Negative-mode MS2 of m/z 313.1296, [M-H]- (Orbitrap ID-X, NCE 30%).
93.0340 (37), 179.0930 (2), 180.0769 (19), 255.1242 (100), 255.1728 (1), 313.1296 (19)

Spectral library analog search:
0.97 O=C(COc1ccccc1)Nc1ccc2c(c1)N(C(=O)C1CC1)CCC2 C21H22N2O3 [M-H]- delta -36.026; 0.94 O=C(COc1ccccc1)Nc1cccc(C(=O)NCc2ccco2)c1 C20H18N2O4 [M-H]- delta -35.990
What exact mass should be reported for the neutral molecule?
314.1379
What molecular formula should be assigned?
C16H18N4O3
Composition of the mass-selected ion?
C16H17N4O3-
Proposed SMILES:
O=C(COc1ccccc1)Nc1cnc(N2CCOCC2)nc1
Exam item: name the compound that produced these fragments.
N-[2-(MORPHOLIN-4-YL)PYRIMIDIN-5-YL]-2-PHENOXYACETAMIDE
